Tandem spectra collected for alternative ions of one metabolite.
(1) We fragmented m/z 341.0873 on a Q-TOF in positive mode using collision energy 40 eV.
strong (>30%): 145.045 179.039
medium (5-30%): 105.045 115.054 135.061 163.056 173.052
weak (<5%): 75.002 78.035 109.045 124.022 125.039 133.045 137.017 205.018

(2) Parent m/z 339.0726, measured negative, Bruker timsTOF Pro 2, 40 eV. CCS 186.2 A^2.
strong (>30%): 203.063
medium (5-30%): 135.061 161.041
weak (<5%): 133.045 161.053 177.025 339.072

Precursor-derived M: 340.0800 from 341.0873 as [M+H]+, 340.0799 from 339.0726 as [M-H]-.
FORMULA	C17H13FN4OS
FRAGMENTS	from the [M-H]- precursor, 161.041 C10H6FO-, 135.061 C9H8F-, 133.045 C9H6F-
SMILES	O=C(Nc1nnc(-c2ccccn2)s1)C1CC1c1ccc(F)cc1
